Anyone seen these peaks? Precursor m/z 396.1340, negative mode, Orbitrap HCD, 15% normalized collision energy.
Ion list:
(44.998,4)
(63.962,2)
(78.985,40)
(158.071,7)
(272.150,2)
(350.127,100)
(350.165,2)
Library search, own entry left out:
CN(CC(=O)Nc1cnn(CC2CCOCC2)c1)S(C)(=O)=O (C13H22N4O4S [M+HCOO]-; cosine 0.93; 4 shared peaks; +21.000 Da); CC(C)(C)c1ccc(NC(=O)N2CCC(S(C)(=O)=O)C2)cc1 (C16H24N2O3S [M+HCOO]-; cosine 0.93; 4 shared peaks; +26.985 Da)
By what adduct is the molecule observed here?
[M+HCOO]-
State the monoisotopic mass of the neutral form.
351.1365
What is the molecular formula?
C15H21N5O3S
What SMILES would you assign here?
Cc1cc(-c2ccncc2)nn1CCNC(=O)CN(C)S(C)(=O)=O
